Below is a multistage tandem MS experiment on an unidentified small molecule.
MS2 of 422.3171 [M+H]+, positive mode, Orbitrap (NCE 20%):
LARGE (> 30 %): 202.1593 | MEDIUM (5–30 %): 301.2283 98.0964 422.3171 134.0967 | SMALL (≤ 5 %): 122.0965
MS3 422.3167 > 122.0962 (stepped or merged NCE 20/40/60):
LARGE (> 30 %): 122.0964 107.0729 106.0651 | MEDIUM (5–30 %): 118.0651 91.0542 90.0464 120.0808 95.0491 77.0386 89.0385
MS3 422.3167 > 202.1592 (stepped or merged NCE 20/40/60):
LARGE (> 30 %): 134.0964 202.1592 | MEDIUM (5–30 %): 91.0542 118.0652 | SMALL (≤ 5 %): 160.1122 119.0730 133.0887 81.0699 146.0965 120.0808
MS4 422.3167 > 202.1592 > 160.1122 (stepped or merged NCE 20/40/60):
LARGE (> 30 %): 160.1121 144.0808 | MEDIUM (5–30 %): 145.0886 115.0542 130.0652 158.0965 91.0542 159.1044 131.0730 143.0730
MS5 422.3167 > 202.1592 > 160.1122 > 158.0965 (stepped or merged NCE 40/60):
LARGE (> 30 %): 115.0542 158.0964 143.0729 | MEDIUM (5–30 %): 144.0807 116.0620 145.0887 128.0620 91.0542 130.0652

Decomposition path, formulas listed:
C27H40N3O+ -(C19H28N2O)-> C8H12N+
C27H40N3O+ -(C13H20N2O)-> C14H20N+ -(C3H6)-> C11H14N+ -(H2)-> C11H12N+
Formula	C27H39N3O
Smiles	CC(C)c1cccc(C(C)C)c1NC(=O)NCC1(c2ccc(N(C)C)cc2)CCCC1
Name	Nevanimibe
